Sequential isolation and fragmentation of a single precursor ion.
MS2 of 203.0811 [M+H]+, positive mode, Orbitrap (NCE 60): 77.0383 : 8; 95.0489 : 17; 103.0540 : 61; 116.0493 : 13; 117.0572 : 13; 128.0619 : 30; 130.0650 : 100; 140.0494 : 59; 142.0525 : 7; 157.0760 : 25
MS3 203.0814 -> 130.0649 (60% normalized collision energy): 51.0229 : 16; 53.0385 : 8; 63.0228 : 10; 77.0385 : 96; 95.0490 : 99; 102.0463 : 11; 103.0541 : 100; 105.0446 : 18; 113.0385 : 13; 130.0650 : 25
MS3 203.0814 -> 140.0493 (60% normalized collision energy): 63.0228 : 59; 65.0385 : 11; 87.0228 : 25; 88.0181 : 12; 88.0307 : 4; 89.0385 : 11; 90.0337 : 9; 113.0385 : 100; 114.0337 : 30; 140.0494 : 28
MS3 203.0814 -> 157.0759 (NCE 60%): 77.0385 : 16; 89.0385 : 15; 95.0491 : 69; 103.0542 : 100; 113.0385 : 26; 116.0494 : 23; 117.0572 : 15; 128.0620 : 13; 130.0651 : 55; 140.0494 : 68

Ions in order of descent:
C11H11N2O2+ -(CH5NO2)-> C10H6N+
C11H11N2O2+ -(CH2O2)-> C10H9N2+
Question: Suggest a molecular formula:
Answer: C11H10N2O2
Question: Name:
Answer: 3-(Phenyl)-1H-pyrazole-4-acetic acid
Question: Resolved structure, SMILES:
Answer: O=C(O)Cc1cn[nH]c1-c1ccccc1
